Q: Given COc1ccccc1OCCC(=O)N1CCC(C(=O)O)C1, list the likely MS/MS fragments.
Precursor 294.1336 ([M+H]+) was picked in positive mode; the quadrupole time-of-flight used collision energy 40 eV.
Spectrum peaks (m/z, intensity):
68.0509	3
69.0353	2
70.0667	35
78.0347	4
82.0300	3
96.0454	20
96.0819	5
98.0608	100
99.0453	3
109.0653	3
114.0555	21
116.0714	40
121.0290	3
122.0373	32
124.0400	26
126.0917	5
137.0603	13
142.0506	67
142.0869	30
170.0817	90
Collision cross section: 167.4
